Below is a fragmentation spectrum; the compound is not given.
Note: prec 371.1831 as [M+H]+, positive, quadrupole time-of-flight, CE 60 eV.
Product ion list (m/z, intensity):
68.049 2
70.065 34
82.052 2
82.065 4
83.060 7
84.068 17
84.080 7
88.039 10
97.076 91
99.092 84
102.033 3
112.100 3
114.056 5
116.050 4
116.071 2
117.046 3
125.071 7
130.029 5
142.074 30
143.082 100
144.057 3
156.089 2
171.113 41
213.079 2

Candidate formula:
C18H22N6O3
Top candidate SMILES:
CCOC(=O)N1CCN(Cc2nnc3n(C)c(=O)c4ccccc4n23)CC1
